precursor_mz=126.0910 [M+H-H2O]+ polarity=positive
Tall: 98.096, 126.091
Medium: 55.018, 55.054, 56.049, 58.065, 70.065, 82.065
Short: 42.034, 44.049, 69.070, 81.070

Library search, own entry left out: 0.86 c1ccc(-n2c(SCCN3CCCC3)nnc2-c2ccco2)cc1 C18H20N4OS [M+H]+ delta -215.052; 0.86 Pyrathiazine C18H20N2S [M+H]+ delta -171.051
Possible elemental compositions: C7H13NO2 (-2.4 ppm)
Formula: C7H13NO2
Assign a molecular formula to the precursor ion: C7H12NO+
Output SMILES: CC1NCCCC1C(=O)O
MS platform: Orbitrap ID-X
Collision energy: stepped or merged NCE 20/30/60
